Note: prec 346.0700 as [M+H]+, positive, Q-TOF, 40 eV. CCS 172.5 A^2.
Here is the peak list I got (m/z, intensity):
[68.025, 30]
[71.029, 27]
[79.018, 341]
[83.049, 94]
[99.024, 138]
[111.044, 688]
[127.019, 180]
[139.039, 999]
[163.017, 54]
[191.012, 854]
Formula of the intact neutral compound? C15H11F4NO4
Candidate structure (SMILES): COC(=O)c1ccc(CNC(=O)c2ccc(F)cc2C(F)(F)F)o1
